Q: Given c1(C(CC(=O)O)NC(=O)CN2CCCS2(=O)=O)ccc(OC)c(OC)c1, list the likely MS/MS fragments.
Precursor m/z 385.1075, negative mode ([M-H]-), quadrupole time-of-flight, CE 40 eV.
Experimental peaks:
abundant (over 30%)	224.0928, 177.0337
less abundant (5 to 30%)	63.9638, 103.0561, 319.1303, 77.9654, 113.0714, 90.9869, 96.0459
low abundance (up to 5%)	163.0741, 207.0669, 120.0123, 148.0522, 111.0552, 321.1452
CCS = 189.3
